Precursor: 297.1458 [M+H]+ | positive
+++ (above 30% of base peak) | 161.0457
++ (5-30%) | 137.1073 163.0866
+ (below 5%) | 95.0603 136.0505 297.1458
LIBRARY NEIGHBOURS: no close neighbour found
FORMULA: C15H16N6O
FRAGMENTS: 163.0866 C9H11N2O+; 161.0457 C7H5N4O+; 137.1073 C8H13N2+; 95.0603 C5H7N2+
RDBE: 11
GROUPS: amide, pyridine, pyrazole
SMILES: Cn1nc2c(c1C(=O)Nc1ccc3ncnn3c1)CCCC2
INSTRUMENT: Orbitrap ID-X
COLLISION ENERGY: 45% (normalized)
